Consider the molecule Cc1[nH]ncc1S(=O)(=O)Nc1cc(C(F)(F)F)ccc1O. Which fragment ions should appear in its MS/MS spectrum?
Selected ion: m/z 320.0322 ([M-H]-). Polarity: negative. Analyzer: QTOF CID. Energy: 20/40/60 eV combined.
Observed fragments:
- tall: 81.0464 145.0080 [C4H5N2O2S-] 237.9795 [C7H3F3NO3S-]
- medium: 154.0116 174.0166 300.0264 [C11H8F2N3O3S-] 320.0336 [C11H9F3N3O3S-]
- short: 134.0044 [C7HFNO-]
CCS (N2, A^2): 159.3
